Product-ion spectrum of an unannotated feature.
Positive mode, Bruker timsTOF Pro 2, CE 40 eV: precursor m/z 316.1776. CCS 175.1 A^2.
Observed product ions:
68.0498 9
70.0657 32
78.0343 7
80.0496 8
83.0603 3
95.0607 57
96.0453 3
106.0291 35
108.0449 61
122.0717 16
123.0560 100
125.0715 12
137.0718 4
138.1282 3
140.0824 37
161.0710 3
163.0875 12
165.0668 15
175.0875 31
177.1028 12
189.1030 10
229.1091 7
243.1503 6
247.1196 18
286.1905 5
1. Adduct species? [M+H]+
2. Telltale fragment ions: 70.0657 = pyrrolinium (proline/pyrrolidine immonium)
3. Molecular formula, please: C16H21N5O2
4. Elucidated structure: Cc1cnn(CC(=O)NCc2ccncc2OC2CCNC2)c1
